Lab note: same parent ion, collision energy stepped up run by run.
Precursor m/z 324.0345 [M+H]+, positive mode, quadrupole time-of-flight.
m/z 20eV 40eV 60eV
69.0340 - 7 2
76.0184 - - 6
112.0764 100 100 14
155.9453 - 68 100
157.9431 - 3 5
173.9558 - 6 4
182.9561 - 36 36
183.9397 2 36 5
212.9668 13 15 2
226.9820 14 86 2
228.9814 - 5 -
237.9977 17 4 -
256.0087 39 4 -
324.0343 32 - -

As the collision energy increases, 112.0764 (C6H10NO+) gives way to 155.9453 (C5H3BrN+) as the dominant ion.
Question: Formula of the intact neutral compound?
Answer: C13H14BrN3O2
Question: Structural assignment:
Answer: O=C(c1ncccc1Br)N1CCN(C(=O)C2CC2)C1
Question: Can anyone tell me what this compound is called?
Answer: 3-bromo-2-(3-cyclopropanecarbonylimidazolidine-1-carbonyl)pyridine
